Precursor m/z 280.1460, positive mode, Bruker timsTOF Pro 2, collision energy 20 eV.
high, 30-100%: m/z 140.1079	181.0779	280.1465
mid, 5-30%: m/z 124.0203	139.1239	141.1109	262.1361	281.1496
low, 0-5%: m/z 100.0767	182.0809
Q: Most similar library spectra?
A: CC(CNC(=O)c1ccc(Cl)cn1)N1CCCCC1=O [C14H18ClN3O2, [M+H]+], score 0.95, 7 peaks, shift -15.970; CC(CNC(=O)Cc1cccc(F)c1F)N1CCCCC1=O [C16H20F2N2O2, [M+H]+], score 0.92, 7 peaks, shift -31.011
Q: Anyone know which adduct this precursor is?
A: [M+H]+
Q: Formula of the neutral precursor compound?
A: C14H18FN3O2
Q: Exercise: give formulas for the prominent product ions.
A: 262.1361 C14H17FN3O+; 181.0779 C9H10FN2O+; 140.1079 C8H14NO+; 139.1239 C8H15N2+; 124.0203 C6H3FNO+
Q: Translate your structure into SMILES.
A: N(CC(C)N1CCCCC1=O)C(=O)c1ccncc1F
